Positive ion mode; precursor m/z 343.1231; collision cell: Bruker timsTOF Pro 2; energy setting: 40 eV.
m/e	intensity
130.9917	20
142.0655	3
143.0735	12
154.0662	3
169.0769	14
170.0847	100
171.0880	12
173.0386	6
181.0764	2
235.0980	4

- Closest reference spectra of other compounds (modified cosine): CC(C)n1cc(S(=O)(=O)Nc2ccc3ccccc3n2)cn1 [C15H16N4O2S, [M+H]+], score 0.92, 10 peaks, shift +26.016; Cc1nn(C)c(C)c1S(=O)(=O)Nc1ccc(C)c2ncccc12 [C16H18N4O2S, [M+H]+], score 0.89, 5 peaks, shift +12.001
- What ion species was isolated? [M+H]+
- How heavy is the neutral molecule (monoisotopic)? 342.1150
- Possible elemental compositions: C13H21ClF2N2O4 (+0.1 ppm), C17H18N4O2S (+2.3 ppm), C10H21ClFN6O2P (+6.5 ppm), C11H18ClF3N6O (-7.2 ppm); 79 CHNOPSFCl formulas within 10 ppm
- MolecularFormula: C17H18N4O2S
- Write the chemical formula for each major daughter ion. 170.0847 C11H10N2+, 169.0769 C11H9N2+, 130.9917 C3H3N2O2S+
- Going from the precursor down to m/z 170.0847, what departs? C6H9N2O2S
- Functional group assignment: sulfonamide, benzene ring, pyridine, pyrazole
- SMILES: c1nc(NS(=O)(=O)c2cnn(C(C)C)c2)ccc1-c1ccccc1
- Give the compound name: N-(5-phenylpyridin-2-yl)-1-(propan-2-yl)-1H-pyrazole-4-sulfonamide
